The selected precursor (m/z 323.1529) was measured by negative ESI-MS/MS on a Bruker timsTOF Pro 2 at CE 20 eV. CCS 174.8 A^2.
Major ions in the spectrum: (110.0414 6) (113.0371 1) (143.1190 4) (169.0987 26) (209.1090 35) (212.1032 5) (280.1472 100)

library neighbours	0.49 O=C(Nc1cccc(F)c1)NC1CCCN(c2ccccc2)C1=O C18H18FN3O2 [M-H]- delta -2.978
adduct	[M-H]-
candidate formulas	C17H25ClN2O2 (-0.9 ppm), C15H21FN4O3 (+1.3 ppm), C13H23F3N4S (+1.9 ppm), C18H20N4O2 (+4.8 ppm), C13H20F4N4O (+8.8 ppm); 33 CHNOPSFCl formulas within 10 ppm
formula	C15H21FN4O3
precursor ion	C15H20FN4O3-
fragments	280.1472 C14H19FN3O2-; 212.1032 C9H14N3O3-; 169.0987 C8H13N2O2-; 143.1190 C7H15N2O-; 110.0414 C6H5FN-
rdbe	7
smiles	CC(NC(N)=O)C(=O)N(CC(=O)Nc1ccc(F)cc1)C(C)C
